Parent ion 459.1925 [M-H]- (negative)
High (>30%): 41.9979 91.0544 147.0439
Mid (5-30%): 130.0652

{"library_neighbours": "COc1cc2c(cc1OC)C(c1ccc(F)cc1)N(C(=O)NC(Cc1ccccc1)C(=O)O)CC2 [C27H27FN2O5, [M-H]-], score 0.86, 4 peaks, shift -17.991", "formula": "C27H28N2O5", "smiles": "COc1cc2c(cc1OC)C(c1ccccc1)N(C(=O)NC(Cc1ccccc1)C(=O)O)CC2", "instrument": "Orbitrap ID-X", "collision_energy": "NCE 60"}
